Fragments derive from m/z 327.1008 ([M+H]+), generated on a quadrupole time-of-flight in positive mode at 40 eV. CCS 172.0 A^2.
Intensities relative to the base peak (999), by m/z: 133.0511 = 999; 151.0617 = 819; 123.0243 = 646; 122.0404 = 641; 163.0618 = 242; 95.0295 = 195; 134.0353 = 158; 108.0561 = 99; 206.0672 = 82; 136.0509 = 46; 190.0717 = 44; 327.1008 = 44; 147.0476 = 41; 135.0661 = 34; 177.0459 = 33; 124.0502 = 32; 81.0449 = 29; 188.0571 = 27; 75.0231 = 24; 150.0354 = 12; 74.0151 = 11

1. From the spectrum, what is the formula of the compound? C15H11FN6O2
2. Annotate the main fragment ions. 177.0459 C9H6FN2O+, 163.0618 C7H7N4O+, 151.0617 C6H7N4O+, 135.0661 C6H7N4+, 134.0353 C6H4N3O+, 133.0511 C6H5N4+, 95.0295 C6H4F+
3. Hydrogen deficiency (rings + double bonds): 13
4. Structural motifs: benzene ring, pyrazole, pyrimidine, aryl fluoride
5. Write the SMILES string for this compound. Cn1ncc2c(=O)n(Cc3noc(-c4ccc(F)cc4)n3)cnc21
6. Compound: 5-{[5-(4-fluorophenyl)-1,2,4-oxadiazol-3-yl]methyl}-1-methyl-1H,4H,5H-pyrazolo[3,4-d]pyrimidin-4-one
